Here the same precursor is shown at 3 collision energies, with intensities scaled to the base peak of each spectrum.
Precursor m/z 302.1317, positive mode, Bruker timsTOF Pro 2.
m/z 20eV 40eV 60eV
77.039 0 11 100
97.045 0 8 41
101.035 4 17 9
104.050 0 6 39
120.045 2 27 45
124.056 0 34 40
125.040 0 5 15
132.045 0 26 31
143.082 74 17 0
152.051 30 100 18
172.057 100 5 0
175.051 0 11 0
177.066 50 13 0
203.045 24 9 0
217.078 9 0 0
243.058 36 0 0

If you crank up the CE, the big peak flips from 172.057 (C8H8F2NO+) to 77.039 (C6H5+).
1. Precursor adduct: [M+H]+
2. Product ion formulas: 243.058 C10H9F2N2O3+; 203.045 C10H7N2O3+; 177.066 C9H9N2O2+; 172.057 C8H8F2NO+; 143.082 C6H11N2O2+; 132.045 C8H6NO+; 125.040 C7H6FO+; 124.056 C7H7FN+
3. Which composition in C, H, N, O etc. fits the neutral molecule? C13H17F2N3O3
4. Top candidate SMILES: CCCNC(=O)NC(=O)CNc1ccccc1OC(F)F
